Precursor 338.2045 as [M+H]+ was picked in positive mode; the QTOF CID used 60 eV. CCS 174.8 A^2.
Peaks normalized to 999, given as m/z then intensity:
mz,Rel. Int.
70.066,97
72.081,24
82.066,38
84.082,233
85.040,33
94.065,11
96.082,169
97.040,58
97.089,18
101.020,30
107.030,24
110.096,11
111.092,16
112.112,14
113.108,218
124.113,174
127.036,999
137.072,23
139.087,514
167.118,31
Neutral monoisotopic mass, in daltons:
337.1966
Identify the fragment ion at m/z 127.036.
C7H5F2+
Which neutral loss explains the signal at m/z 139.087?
C11H15F2N
Peaks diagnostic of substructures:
70.066 = pyrrolinium (proline/pyrrolidine immonium)
Empirical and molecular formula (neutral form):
C18H25F2N3O
Groups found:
tertiary amine, urea, benzene ring, pyrrolidine, aryl fluoride
Any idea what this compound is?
N-[1-(2,5-difluorophenyl)propyl]-[1,3'-bipyrrolidine]-1'-carboxamide
Structure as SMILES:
C1CCN(C2CCN(C(=O)NC(CC)c3cc(F)ccc3F)C2)C1
